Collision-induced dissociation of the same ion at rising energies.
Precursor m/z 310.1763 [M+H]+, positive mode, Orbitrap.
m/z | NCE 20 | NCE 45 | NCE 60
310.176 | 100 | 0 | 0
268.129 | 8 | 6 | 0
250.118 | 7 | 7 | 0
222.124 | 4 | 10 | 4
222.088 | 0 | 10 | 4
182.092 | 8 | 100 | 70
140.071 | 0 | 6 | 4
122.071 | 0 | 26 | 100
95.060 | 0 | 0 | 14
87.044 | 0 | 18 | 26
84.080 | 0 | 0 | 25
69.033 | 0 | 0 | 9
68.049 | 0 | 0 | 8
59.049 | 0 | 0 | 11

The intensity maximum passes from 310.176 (C15H24N3O4+) at low energy to 122.071 (C6H8N3+) at high energy.
- What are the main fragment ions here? 222.124 C11H16N3O2+, 182.092 C8H12N3O2+, 122.071 C6H8N3+, 87.044 C4H7O2+, 59.049 C3H7O+
- Assigned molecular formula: C15H23N3O4
- Connectivity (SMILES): COC(=O)C1CCn2c(nnc2C2(OC(C)C)CCOC2)C1
